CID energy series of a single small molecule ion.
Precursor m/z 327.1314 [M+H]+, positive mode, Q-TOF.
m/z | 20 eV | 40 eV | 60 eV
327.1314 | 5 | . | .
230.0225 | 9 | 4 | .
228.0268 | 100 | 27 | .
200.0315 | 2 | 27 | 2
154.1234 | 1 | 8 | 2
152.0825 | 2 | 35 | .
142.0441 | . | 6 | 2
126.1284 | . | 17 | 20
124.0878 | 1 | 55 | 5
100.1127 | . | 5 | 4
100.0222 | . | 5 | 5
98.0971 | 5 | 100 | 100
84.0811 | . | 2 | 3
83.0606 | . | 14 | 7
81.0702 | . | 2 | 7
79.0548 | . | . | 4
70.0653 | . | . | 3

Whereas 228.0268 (C8H10N3OS2+) is the most intense fragment under gentle conditions, 98.0971 (C6H12N+) prevails under harsh ones.
{"fragments": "228.0268 C8H10N3OS2+, 200.0315 C7H10N3S2+, 126.1284 C8H16N+, 98.0971 C6H12N+", "formula": "C14H22N4OS2", "smiles": "CC(Sc1nnc(NC2CC2)s1)C(=O)N1CCCCCC1"}
